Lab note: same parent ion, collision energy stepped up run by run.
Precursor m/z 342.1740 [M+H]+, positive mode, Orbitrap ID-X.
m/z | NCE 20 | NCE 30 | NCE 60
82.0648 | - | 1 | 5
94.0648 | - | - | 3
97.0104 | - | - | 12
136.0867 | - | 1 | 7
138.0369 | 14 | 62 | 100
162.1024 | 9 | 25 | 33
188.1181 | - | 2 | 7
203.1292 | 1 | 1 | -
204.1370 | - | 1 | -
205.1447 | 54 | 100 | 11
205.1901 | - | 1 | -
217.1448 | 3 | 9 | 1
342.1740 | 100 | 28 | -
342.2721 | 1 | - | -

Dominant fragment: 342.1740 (C18H24N5S+) at low energy, 138.0369 (C7H8NS+) at high energy.
{"formula": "C18H23N5S", "smiles": "c1cc(N2CCN(Cc3nc4c(s3)CCC4)CC2)nnc1C1CC1"}
